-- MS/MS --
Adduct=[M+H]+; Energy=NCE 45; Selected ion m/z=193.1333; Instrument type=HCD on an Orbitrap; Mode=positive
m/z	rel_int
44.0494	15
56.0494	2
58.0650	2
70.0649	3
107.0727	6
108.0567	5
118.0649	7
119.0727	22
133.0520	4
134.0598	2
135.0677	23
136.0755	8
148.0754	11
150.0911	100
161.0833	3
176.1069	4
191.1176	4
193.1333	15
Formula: C11H16N2O
Smiles: c1c(OC)cccc1N1CCNCC1
Name: 1-(3-Methoxyphenyl)piperazine
